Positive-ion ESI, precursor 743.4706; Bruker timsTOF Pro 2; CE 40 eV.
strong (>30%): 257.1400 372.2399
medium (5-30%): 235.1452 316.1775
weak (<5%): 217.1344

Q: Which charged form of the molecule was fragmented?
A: [2M+H]+
Q: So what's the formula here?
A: C20H29N5O2
Q: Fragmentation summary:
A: 372.2399 C20H30N5O2+; 316.1775 C16H22N5O2+; 257.1400 C14H17N4O+; 235.1452 C13H19N2O2+
Q: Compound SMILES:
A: CC(C)(C)n1cc(CNc2ccc(C(=O)N3CCC(CO)CC3)cc2)nn1
